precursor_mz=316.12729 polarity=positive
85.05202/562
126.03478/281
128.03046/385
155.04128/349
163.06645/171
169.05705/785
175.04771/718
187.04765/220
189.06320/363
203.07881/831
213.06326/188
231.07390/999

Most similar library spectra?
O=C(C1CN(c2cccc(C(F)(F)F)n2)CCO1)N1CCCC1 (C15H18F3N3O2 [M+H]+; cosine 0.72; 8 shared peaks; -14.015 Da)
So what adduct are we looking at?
[M+H]+
Which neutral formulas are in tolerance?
C7H16F3N9S (-0.4 ppm), C14H16F3N3O2 (+1.8 ppm), C11H26ClN3OS2 (-1.8 ppm); 22 CHNOPSFCl formulas within 5 ppm
Identify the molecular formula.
C14H16F3N3O2
Which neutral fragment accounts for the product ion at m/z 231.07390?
C4H7NO
What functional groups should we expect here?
amide; pyridine; morpholine; trifluoromethyl
Candidate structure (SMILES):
O=C(NC1CC1)C1CN(c2ncccc2C(F)(F)F)CCO1
So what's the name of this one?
N-cyclopropyl-4-[3-(trifluoromethyl)pyridin-2-yl]morpholine-2-carboxamide
Instrument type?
Orbitrap ID-X
CE:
60% (normalized)
